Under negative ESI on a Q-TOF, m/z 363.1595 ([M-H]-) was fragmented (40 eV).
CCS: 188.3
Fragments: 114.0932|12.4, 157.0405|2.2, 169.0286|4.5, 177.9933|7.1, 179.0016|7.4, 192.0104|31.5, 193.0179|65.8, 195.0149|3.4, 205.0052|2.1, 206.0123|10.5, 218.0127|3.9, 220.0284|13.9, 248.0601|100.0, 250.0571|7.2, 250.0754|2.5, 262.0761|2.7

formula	C18H25ClN4O2
fragments	248.0601 C12H11ClN3O-; 220.0284 C10H7ClN3O-; 206.0123 C9H5ClN3O-; 193.0179 C9H6ClN2O-; 114.0932 C6H12NO-
rdbe	8
smiles	CCCN(CC(=O)NCC(C)C)Cc1nc2cc(Cl)ccc2c(=O)[nH]1
